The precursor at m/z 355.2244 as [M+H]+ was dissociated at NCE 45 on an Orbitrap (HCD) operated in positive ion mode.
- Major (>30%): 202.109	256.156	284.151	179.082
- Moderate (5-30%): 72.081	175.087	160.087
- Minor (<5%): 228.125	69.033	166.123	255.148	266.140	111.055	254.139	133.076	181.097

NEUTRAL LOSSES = C4H9N (pyrrolidine) to 284.151
FORMULA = C19H26N6O
SMILES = Cc1cc(C)n(-c2cncc(N3CCC(C(=O)N4CCCC4)CC3)n2)n1
